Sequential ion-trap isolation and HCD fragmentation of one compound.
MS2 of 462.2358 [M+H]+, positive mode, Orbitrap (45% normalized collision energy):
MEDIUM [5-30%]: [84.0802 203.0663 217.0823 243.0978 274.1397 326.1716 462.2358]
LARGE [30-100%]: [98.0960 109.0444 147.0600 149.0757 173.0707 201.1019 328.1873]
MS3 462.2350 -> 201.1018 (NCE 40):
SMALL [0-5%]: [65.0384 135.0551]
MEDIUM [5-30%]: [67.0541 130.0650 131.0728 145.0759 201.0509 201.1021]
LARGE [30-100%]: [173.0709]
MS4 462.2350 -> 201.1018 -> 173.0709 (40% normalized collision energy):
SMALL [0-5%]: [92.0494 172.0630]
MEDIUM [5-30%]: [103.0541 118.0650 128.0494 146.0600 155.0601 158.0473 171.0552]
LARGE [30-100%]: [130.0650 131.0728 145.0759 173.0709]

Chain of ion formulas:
C28H30F2N3O+ -(C16H17F2N)-> C12H13N2O+ -(C2H4)-> C10H9N2O+
Formula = C28H29F2N3O
Smiles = Fc1ccc(C(CCCN2CCC(n3c(=O)[nH]c4ccccc43)CC2)c2ccc(F)cc2)cc1
Name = pimozide
